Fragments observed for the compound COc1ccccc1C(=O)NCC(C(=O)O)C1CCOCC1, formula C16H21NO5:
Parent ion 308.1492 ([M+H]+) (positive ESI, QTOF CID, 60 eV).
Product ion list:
LARGE, above 30% of base peak:
77.039 [C6H5+] / 135.044 [C8H7O2+] / 92.026 [C6H4O+]
MEDIUM, 5-30%:
79.054 [C6H7+] / 120.021 [C7H4O2+] / 105.034 [C7H5O+]
SMALL, below 5%:
95.049 [C6H7O+] / 107.050 [C7H7O+]
CCS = 170.2
